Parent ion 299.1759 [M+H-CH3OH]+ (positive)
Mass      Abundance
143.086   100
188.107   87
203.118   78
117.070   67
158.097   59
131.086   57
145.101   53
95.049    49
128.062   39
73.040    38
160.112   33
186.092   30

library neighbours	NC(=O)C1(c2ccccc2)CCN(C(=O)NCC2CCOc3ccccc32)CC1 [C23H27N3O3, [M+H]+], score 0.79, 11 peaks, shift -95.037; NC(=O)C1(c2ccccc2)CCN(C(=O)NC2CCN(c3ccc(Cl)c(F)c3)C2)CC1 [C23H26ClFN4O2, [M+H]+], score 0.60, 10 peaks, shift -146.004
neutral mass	330.1943
formula	C19H26N2O3
precursor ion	C18H23N2O2+
smiles	C1CC(C(N)=O)(c2ccccc2)CCN1C(=O)C(C)(OC)C1CC1
instrument	Bruker timsTOF Pro 2
collision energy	40 eV
ccs	168.2
